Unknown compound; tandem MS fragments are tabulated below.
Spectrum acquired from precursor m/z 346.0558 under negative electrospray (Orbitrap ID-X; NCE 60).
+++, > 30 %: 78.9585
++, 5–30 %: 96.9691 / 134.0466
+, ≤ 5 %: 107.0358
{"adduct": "[M-H]-", "formula": "C10H14N5O7P", "np_class": "Carbohydrates > Nucleosides", "smiles": "Nc1ncnc2c1ncn2C1OC(COP(=O)(O)O)C(O)C1O", "name": "5'-adenylic acid", "reported_from": "Homo sapiens, Caenorhabditis elegans, Phaseolus vulgaris and others"}
